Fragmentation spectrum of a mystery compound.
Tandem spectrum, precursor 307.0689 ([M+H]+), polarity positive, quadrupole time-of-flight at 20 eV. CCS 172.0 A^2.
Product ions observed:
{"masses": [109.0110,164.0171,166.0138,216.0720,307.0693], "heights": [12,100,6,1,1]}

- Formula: C13H14N4OS2
- Compound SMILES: CCc1nnc(SCc2ncc(-c3cccs3)o2)n1C
